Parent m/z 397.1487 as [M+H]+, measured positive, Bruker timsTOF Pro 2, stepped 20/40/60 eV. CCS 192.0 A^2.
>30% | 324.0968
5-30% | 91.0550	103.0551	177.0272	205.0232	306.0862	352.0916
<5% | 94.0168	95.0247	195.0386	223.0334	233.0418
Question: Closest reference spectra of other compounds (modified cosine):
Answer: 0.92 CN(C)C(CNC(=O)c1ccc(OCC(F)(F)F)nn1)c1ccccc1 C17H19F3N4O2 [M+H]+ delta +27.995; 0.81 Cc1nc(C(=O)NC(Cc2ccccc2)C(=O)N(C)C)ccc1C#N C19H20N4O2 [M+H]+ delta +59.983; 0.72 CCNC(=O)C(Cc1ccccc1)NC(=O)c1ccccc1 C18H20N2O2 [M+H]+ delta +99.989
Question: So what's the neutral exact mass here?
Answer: 396.1409
Question: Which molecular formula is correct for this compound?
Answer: C18H19F3N4O3
Question: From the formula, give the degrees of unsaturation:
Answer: 10
Question: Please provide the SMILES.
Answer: CN(C)C(=O)C(Cc1ccccc1)NC(=O)c1ccc(OCC(F)(F)F)nn1
Question: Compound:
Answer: N,N-dimethyl-3-phenyl-2-{[6-(2,2,2-trifluoroethoxy)pyridazin-3-yl]formamido}propanamide
